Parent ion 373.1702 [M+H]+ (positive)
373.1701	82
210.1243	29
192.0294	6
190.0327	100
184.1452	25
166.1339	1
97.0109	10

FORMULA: C19H24N4O2S
PRECURSOR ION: C19H25N4O2S+
FRAGMENTS: 210.1243 C10H16N3O2+, 190.0327 C10H8NOS+, 184.1452 C9H18N3O+, 97.0109 C5H5S+
GROUPS: amide, lactam, secondary amine, piperidine, piperazine, thiophene
NAME: 1-(1-{1-[(thiophen-2-yl)methyl]-1H-pyrrole-2-carbonyl}piperidin-3-yl)piperazin-2-one
SMILES: O=C(c1cccn1Cc1cccs1)N1CCCC(N2CCNCC2=O)C1
INSTRUMENT: Bruker timsTOF Pro 2
COLLISION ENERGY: 20 eV
CCS: 180.1
